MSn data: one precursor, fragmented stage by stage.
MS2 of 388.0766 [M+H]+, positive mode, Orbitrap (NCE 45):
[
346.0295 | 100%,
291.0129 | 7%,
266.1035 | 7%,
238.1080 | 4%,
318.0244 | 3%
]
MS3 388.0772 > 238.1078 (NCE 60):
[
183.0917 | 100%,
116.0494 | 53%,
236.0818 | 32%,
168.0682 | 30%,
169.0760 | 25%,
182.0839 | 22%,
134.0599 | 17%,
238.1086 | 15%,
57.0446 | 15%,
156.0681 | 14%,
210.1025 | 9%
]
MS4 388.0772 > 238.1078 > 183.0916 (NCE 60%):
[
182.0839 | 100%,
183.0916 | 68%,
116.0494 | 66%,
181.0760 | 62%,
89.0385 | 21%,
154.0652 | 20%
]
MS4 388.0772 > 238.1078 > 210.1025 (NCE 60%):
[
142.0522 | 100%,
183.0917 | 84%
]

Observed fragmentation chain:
C17H19BrN5O+ -(C4H7BrO)-> C13H12N5+ -(CHN3)-> C12H11N2+
C17H19BrN5O+ -(C4H7BrO)-> C13H12N5+ -(N2)-> C13H12N3+
Formula: C17H18BrN5O
Smiles: c1(Br)ccc2c(c1)OCCn1cc(-c3nc(C)nn3C(C)C)nc1-2
